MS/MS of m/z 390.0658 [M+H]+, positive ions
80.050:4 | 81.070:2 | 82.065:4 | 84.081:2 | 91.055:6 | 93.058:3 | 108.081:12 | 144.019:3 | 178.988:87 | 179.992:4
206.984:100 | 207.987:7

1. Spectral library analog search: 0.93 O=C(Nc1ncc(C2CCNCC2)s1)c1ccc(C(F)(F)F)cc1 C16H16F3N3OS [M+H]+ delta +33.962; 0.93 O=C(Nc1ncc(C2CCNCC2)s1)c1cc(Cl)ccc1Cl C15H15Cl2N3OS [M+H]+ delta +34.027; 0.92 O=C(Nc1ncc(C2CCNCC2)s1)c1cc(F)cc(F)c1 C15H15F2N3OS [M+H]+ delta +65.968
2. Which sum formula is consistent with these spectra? C16H15ClF3N3OS
3. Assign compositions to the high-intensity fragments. 82.065 C5H8N+
4. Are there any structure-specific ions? 84.081 = tetrahydropyridinium (piperidine type)
5. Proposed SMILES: O=C(Nc1ncc(C2CCNCC2)s1)c1cc(C(F)(F)F)ccc1Cl
6. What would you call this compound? 2-chloro-N-[5-(piperidin-4-yl)-1,3-thiazol-2-yl]-5-(trifluoromethyl)benzamide
7. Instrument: Bruker timsTOF Pro 2
8. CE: 60 eV
9. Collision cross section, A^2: 201.7
